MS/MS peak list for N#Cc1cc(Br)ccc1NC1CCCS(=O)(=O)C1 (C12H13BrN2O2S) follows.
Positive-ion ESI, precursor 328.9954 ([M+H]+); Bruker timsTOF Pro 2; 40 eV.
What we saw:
m/z=65.039, height=8, ion=C5H5+; m/z=67.055, height=57, ion=C5H7+; m/z=69.071, height=9, ion=C5H9+; m/z=118.053, height=33, ion=C7H6N2+; m/z=133.033, height=69, ion=C5H9O2S+
m/z=142.950, height=2; m/z=155.061, height=7, ion=C10H7N2+; m/z=169.961, height=12, ion=C6H5BrN+; m/z=181.075, height=2; m/z=195.964, height=4, ion=C7H5BrN2+
m/z=196.971, height=100, ion=C7H6BrN2+; m/z=249.005, height=5; m/z=311.969, height=4, ion=C12H11BrNO2S+
